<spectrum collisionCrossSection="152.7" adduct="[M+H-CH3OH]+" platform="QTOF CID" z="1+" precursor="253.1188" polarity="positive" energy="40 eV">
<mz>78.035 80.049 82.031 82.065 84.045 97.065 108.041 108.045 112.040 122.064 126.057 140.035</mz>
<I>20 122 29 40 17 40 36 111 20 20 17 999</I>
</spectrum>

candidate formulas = C14H24N2S2 (-1.2 ppm), C13H20N2O5 (+1.8 ppm), C10H21FN2O6 (-2.2 ppm), C13H20F4O2 (-7.8 ppm); 22 CHNOPSFCl formulas within 10 ppm
formula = C13H20N2O5
precursor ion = C12H17N2O4+
groups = amide; methoxy; pyrrolidine
smiles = COCc1cc(C(=O)N2CC(OC)CC2COC)no1
name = 3-[(2S,4S)-4-methoxy-2-(methoxymethyl)pyrrolidine-1-carbonyl]-5-(methoxymethyl)-1,2-oxazole
